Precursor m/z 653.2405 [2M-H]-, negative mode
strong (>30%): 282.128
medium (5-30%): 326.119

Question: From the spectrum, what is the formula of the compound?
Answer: C14H21N3O4S
Question: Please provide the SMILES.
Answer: c1(S(=O)(=O)N2CCCCC2CC(=O)O)ccc(N(C)C)nc1
Question: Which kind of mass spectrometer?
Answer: Bruker timsTOF Pro 2
Question: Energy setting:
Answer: 40 eV
Question: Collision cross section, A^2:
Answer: 237.3
